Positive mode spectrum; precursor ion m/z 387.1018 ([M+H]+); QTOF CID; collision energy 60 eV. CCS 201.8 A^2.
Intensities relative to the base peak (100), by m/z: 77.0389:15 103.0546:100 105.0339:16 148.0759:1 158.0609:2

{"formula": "C19H18N2O5S", "groups": "ester; sulfonamide; benzene ring", "name": "(5-phenyl-1,3-oxazol-2-yl)methyl 4-(dimethylsulfamoyl)benzoate", "smiles": "c1(-c2cnc(COC(=O)c3ccc(S(=O)(=O)N(C)C)cc3)o2)ccccc1"}
